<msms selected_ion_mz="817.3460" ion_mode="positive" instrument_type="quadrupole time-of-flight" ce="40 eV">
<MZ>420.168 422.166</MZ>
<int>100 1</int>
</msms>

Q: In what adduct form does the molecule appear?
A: [2M+Na]+
Q: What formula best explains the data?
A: C17H27N5O4S
